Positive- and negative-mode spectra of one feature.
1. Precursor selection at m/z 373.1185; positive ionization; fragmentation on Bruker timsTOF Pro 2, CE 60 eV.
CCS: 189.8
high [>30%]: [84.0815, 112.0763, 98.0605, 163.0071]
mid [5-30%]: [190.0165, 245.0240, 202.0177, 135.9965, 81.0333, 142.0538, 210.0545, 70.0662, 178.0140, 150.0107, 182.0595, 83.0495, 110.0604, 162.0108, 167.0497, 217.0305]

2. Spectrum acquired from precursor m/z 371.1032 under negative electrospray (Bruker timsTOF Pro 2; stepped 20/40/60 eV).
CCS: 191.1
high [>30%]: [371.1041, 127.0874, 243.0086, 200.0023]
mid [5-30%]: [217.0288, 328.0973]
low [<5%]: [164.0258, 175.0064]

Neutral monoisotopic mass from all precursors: 372.1112 from 373.1185 as [M+H]+; 372.1105 from 371.1032 as [M-H]-.
Question: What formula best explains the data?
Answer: C17H17ClN6O2
Question: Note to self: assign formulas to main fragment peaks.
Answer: from the [M+H]+ precursor, 245.0240 C11H6ClN4O+; 190.0165 C9H5ClN3+; 112.0763 C6H10NO+; 98.0605 C5H8NO+; 84.0815 C5H10N+
Question: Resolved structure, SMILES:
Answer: CN(C(=O)Nc1ccn(-c2ccc(Cl)cc2C#N)n1)C1CC(C(N)=O)C1
